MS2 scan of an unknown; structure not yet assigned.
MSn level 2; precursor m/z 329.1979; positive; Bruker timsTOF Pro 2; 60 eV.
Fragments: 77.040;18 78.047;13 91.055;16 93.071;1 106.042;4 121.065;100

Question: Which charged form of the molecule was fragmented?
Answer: [M+H]+
Question: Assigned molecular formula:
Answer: C18H24N4O2
Question: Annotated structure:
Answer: COc1ccc(CN2CCCN(c3nc(C4CC4)no3)CC2)cc1
Question: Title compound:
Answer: 1-(3-cyclopropyl-1,2,4-oxadiazol-5-yl)-4-[(4-methoxyphenyl)methyl]-1,4-diazepane
